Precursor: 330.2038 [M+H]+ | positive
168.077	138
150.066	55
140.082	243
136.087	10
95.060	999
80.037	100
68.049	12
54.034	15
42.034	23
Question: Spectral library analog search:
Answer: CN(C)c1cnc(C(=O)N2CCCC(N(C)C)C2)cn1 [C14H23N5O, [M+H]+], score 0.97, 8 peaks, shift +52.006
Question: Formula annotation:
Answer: C16H23N7O
Question: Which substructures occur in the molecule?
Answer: amide; piperidine
Question: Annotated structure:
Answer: CCn1cnnc1C1CCCN(C(=O)c2cnc(N(C)C)cn2)C1
Question: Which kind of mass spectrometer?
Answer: Orbitrap ID-X
Question: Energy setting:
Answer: NCE 60
